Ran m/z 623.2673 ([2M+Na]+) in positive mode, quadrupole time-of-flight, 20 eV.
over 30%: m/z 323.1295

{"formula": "C13H18F2N4O2", "rdbe": "6"}
